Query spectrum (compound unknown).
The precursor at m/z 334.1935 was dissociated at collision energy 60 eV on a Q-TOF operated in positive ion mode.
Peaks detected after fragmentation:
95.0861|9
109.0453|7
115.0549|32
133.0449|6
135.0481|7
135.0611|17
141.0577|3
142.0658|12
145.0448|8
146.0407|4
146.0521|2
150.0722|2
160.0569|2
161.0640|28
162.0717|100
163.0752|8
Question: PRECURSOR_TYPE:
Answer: [M+H]+
Question: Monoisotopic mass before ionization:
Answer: 333.1853
Question: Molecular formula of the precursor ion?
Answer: C18H25FN3O2+
Question: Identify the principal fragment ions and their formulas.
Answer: 162.0717 C10H9FN+, 161.0640 C10H8FN+, 95.0861 C7H11+
Question: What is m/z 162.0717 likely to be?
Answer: C10H9FN+
Question: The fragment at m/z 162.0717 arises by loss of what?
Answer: C8H16N2O2
Question: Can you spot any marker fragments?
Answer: 109.0453 = fluorobenzyl
Question: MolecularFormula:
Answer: C18H24FN3O2
Question: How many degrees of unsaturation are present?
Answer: 8
Question: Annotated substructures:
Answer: urea; benzene ring; indole; aryl fluoride
Question: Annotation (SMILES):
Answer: CC1CC(CNC(=O)NCCc2c[nH]c3ccc(F)cc23)CCO1
